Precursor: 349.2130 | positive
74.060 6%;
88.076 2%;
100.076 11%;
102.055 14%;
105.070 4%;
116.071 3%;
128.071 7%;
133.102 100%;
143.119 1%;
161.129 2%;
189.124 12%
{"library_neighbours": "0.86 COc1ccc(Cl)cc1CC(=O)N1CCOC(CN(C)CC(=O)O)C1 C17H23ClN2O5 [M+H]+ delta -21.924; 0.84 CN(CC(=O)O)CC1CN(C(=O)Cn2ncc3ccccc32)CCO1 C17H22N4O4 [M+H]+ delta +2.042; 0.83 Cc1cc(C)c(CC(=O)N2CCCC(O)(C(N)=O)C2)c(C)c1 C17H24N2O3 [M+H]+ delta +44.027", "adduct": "[M+H]+", "formula": "C19H28N2O4", "diagnostic_ions": "100.076 = methylene-morpholinium", "smiles": "Cc1cc(C)c(CC(=O)N2CCOC(CN(C)CC(=O)O)C2)c(C)c1", "instrument": "Bruker timsTOF Pro 2", "collision_energy": "40 eV", "ccs": "181.7"}
